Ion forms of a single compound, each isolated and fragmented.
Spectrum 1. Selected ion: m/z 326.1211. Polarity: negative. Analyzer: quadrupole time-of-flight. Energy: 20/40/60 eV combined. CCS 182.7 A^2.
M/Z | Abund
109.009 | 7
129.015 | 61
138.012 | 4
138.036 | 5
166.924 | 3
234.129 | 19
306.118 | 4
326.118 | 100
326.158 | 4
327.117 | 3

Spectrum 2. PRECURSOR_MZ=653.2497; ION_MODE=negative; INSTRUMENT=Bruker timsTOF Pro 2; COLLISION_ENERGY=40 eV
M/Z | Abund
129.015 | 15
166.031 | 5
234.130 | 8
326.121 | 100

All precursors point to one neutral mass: 327.1284 from 326.1211 as [M-H]-; 327.1285 from 653.2497 as [2M-H]-.
Question: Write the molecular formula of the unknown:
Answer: C16H19F2NO4
Question: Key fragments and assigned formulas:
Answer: from the [2M-H]- precursor, 326.121 C16H18F2NO4-; 234.130 C14H17FNO-; 166.031 C8H5FNO2-
Question: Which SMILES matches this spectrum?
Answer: O=C(O)CC1CCCN(C(=O)COc2ccc(F)cc2F)CC1
